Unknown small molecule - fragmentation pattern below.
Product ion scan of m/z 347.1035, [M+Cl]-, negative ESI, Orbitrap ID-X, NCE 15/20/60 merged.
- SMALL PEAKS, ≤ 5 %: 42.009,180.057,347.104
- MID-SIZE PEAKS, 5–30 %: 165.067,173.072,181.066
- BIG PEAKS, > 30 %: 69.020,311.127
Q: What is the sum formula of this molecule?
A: C15H16N6O2
Q: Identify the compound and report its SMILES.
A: c1(=O)cc(C)c2ccc(NC(=O)CCCn3cnnn3)cc2[nH]1
